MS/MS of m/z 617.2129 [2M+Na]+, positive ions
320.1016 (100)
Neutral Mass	297.1113
Formula	C16H15N3O3
Instrument	Bruker timsTOF Pro 2
Collision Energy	20 eV
Ccs	233.9
